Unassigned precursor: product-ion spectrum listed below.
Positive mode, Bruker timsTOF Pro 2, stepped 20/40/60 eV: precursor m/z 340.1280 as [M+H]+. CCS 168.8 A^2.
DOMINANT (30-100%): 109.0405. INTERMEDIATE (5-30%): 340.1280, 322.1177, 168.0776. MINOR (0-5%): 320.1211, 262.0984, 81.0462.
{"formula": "C16H16F3N3O2", "smiles": "Cn1cnc(C(=O)N2CC(O)CC2c2ccccc2C(F)(F)F)c1", "name": "1-(1-methyl-1H-imidazole-4-carbonyl)-5-[2-(trifluoromethyl)phenyl]pyrrolidin-3-ol"}
